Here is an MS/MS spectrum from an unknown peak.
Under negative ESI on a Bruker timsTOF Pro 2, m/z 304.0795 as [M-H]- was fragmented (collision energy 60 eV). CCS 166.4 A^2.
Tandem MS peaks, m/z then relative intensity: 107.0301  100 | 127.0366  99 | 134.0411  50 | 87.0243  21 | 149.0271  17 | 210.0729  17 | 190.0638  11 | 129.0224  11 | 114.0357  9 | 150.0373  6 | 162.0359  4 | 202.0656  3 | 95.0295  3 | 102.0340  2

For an [M-H]- ion, the uncharged species has mass 304.0795 + 1.0073 = 305.0868 Da.
Of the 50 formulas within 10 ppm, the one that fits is C16H13F2NO3 (+1.4 ppm, RDBE 10).
Main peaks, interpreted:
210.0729 C14H9FN-, loss of C2H3FO3
134.0411 C8H5FN-, loss of C8H7FO3
127.0366 C7H5F2-, loss of C9H7NO3
107.0301 C7H4F-, loss of C9H8FNO3
87.0243 C7H3-, loss of C9H9F2NO3
Proposed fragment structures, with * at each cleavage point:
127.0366 *Cc1cc(F)ccc1F
87.0243 *Cc1cccc(*)c1
Result: 3-{[2-(2,5-difluorophenyl)acetamido]methyl}benzoic acid | C16H13F2NO3 | O=C(Cc1cc(F)ccc1F)NCc1cccc(C(=O)O)c1
